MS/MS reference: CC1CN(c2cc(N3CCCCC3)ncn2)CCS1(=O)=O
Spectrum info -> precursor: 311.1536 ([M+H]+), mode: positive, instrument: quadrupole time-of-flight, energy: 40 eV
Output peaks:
m/z (Th)   I
---------------------
311.154    100
309.138    5
255.091    4
247.193    46
245.177    18
231.161    4
219.160    8
218.152    7
217.145    12
205.145    10
203.130    10
192.148    11
191.130    19
190.135    3
189.114    3
179.129    8
178.127    15
164.118    3
162.103    3
84.081     3
CCS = 177.6
